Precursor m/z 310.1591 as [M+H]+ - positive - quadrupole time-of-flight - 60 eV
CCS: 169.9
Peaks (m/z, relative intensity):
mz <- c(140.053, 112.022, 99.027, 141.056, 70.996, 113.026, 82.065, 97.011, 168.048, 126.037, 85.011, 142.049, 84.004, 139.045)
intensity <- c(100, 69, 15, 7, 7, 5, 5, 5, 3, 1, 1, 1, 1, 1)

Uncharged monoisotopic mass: 309.1511. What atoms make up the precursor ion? C15H24N3O2S+. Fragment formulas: 168.048 C8H10NOS+, 140.053 C7H10NS+, 112.022 C5H6NS+, 97.011 C5H5S+, 82.065 C5H8N+. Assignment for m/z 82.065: C5H8N+. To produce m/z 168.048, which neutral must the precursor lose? C7H14N2O. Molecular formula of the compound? C15H23N3O2S. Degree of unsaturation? 6. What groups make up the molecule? amide; lactam; thiazole. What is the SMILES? c1(CCCC(=O)N2CCCN(CC)C(=O)C2)csc(C)n1.
